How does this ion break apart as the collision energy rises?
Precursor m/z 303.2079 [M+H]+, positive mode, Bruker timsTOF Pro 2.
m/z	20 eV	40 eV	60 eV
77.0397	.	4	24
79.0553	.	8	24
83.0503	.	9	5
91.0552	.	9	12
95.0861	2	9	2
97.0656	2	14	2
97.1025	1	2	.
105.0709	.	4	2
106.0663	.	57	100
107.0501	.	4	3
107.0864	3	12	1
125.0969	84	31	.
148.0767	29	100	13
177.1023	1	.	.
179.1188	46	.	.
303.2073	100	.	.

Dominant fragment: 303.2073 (C18H27N2O2+) at low energy, 106.0663 (C7H8N+) at high energy.
Q: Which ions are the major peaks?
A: 179.1188 C10H15N2O+, 148.0767 C9H10NO+, 125.0969 C8H13O+, 107.0864 C8H11+, 106.0663 C7H8N+, 97.0656 C6H9O+, 91.0552 C7H7+, 79.0553 C6H7+
Q: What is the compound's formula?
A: C18H26N2O2
Q: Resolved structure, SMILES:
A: CC(=O)Nc1cccc(CN(C)C2C3CCOC3C2(C)C)c1
